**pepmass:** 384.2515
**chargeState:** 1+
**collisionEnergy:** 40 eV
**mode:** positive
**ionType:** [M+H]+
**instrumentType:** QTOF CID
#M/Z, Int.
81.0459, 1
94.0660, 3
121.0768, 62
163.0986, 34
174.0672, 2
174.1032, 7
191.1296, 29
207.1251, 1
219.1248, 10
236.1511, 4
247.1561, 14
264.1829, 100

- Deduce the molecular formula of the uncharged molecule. C20H29N7O
- Give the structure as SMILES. Cc1nc(C(=O)N(C)C)nc(N2CCC(NC3CCCn4nccc43)C2)c1C
